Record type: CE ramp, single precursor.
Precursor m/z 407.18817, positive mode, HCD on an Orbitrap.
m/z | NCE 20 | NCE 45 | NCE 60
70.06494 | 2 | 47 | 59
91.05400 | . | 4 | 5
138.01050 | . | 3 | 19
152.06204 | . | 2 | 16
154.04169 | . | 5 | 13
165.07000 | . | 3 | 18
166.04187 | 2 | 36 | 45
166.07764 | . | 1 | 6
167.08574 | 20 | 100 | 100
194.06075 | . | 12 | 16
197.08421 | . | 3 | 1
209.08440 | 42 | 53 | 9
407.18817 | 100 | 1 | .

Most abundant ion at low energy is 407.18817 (C25H28ClN2O+); at high energy it is 167.08574 (C13H11+).
ADDUCT: [M+H]+
FRAGMENTS: 209.08440 C11H14ClN2+; 167.08574 C13H11+; 166.04187 C9H9ClN+; 165.07000 C13H9+; 154.04169 C8H9ClN+; 138.01050 C7H5ClN+; 70.06494 C4H8N+
FORMULA: C25H27ClN2O
SMILES: OC(CN1CCN(c2cccc(Cl)c2)CC1)C(c1ccccc1)c1ccccc1
